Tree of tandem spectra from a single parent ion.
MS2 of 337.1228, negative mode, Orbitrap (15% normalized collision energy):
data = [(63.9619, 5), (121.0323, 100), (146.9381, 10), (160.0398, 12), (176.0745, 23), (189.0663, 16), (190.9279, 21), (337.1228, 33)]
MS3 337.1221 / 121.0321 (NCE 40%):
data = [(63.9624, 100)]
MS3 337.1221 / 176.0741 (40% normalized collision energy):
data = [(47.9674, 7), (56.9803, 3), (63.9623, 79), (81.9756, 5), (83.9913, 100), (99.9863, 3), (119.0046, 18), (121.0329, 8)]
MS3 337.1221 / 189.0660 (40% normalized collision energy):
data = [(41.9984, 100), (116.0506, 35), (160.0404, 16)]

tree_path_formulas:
C16H21N2O4S-, minus C12H12N2O2 gives C4H9O2S-
C16H21N2O4S-, minus C9H7NO2 gives C7H14NO2S-
C16H21N2O4S-, minus C6H12O2S gives C10H9N2O2-
PRECURSOR_TYPE: [M-H]-
Chemical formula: C16H22N2O4S
Give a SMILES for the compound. c1ccccc1C(=O)NCC(=O)N1CC(S(=O)(=O)CC(C)C)C1
